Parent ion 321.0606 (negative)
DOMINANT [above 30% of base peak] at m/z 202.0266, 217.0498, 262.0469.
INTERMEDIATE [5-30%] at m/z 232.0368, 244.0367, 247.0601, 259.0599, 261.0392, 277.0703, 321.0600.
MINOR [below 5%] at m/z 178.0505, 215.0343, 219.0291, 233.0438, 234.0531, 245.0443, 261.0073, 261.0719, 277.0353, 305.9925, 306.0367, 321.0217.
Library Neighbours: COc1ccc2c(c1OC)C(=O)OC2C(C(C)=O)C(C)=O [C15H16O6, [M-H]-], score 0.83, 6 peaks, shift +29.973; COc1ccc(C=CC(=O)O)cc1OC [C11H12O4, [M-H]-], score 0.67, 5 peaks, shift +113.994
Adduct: [M-H]-
Candidate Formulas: C9H21ClFN2O3PS (-1.3 ppm), C16H13ClF2N2O (-1.8 ppm), C15H14O8 (-3.1 ppm); 41 CHNOPSFCl formulas within 5 ppm
Formula: C15H14O8
Precursor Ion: C15H13O8-
Fragments: 277.0703 C14H13O6-, 262.0469 C13H10O6-, 261.0392 C13H9O6-, 259.0599 C14H11O5-, 247.0601 C13H11O5-, 244.0367 C13H8O5-, 217.0498 C12H9O4-, 202.0266 C11H6O4-
Class: Organoheterocyclic compounds > Benzopyrans > 1-benzopyrans
Smiles: COC(=O)c1c(O)c(O)cc2oc3c(c(=O)c12)COC(C)(O)C3
Name: methyl 3,7,8-trihydroxy-3-methyl-10-oxo-1,4-dihydropyrano[4,3-b]chromene-9-carboxylate
Instrument: Orbitrap ID-X
Collision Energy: NCE 30
